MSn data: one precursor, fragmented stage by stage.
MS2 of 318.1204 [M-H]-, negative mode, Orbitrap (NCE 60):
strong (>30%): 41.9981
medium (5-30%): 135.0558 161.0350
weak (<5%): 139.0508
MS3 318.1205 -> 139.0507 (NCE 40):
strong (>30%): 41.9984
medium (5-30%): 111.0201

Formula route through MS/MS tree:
C14H16N5O4- -(C8H9N3O2)-> C6H7N2O2-
formula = C14H17N5O4
smiles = NC(=O)NC(=O)c1cccc(NC(=O)CN2CCCNC2=O)c1
